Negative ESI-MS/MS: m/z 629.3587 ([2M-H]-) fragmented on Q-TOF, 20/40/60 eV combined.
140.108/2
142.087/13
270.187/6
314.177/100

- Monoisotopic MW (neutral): 315.1834
- what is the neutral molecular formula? C19H25NO3
- Which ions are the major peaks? 314.177 C19H24NO3-, 270.187 C18H24NO-, 142.087 C7H12NO2-
- Anyone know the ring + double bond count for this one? 8
- functional_groups: carboxylic acid; amide; benzene ring; piperidine
- Propose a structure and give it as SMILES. CC1CN(C(=O)CC2CCc3ccccc3C2)CCC1C(=O)O
